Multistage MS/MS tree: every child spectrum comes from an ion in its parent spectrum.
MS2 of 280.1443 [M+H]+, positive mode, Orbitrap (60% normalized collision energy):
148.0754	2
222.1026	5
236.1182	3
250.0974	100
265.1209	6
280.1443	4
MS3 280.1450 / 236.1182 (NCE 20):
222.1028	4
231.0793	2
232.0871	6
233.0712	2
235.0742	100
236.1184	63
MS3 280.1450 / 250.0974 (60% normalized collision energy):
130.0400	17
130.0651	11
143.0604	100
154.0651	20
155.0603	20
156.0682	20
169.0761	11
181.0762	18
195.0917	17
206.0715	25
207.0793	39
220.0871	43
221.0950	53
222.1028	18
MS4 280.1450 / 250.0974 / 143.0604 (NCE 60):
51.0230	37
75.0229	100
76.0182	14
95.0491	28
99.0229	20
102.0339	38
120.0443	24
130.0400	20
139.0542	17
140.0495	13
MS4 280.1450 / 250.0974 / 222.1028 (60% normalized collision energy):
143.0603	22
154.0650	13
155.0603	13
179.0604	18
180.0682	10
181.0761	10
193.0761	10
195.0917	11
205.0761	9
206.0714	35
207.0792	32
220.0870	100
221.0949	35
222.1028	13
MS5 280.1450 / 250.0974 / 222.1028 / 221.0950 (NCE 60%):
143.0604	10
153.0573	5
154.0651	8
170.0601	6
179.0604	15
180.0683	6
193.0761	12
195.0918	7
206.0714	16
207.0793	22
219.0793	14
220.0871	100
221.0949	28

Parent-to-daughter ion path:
C17H18N3O+, minus C2H4O gives C15H14N3+
C17H18N3O+, minus C2H6 gives C15H12N3O+, minus C6H5NO gives C9H7N2+
C17H18N3O+, minus C2H6 gives C15H12N3O+, minus CO gives C14H12N3+, minus H gives C14H11N3+
Formula	C17H17N3O
Smiles	COc1ccc(N(C)c2nc(C)nc3ccccc23)cc1
Name	Verubulin
